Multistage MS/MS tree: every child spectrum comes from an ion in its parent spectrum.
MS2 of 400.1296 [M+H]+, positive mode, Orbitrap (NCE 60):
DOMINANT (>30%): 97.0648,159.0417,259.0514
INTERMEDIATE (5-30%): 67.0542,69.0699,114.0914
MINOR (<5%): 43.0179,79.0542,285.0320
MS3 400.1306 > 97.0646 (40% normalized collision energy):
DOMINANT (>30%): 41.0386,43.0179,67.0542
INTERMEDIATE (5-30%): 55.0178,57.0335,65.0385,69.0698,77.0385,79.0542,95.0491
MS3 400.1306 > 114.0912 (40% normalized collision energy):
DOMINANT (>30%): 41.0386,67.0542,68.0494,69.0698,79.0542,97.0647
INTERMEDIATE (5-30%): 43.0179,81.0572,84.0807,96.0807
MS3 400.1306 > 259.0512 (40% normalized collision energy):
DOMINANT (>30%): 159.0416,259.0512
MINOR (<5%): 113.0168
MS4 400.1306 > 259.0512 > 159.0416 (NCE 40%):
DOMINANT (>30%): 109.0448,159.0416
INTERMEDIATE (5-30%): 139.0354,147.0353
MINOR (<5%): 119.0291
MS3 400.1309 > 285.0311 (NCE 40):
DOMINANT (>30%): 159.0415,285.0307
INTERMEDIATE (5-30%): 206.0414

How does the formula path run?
C18H21F3N3O2S+ -(C12H12F3N3OS)-> C6H9O+
C18H21F3N3O2S+ -(C12H9F3N2OS)-> C6H12NO+
C18H21F3N3O2S+ -(C7H11NO2)-> C11H10F3N2S+ -(C3H4N2S)-> C8H6F3+
C18H21F3N3O2S+ -(C6H13NO)-> C12H8F3N2OS+
Formula: C18H20F3N3O2S
Deduced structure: NC(C(=O)Nc1ncc(Cc2ccc(C(F)(F)F)cc2)s1)C1CCOCC1
